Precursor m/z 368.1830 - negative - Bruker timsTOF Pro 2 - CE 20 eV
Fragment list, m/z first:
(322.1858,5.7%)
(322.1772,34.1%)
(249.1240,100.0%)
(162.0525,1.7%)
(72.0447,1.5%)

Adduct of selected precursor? [M+HCOO]-
Which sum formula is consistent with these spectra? C16H25N3O4
What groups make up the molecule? amide, alcohol, piperidine
What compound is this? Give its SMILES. CNC(=O)CC1(O)CCCN(C(=O)c2nc(C(C)C)oc2C)C1
Assigned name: 2-{3-hydroxy-1-[5-methyl-2-(propan-2-yl)-1,3-oxazole-4-carbonyl]piperidin-3-yl}-N-methylacetamide
